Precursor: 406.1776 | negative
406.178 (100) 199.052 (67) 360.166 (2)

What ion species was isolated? [M-H]-. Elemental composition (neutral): C23H25N3O4. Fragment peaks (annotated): 199.052 C11H7N2O2-. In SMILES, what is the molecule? COc1ccc(C2CCCN2C(=O)CCc2nc(=O)c3ccccc3[nH]2)cc1OC. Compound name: 2-{3-[2-(3,4-dimethoxyphenyl)pyrrolidin-1-yl]-3-oxopropyl}-3,4-dihydroquinazolin-4-one. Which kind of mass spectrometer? Orbitrap ID-X. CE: NCE 20.
